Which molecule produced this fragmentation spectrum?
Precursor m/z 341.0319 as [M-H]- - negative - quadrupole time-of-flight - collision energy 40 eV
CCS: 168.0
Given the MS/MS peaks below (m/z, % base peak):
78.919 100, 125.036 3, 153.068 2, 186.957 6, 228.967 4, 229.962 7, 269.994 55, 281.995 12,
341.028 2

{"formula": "C14H16BrFN2O2", "smiles": "N(C(=O)c1cc(F)cc(Br)c1C)C1(CC(N)=O)CCC1"}
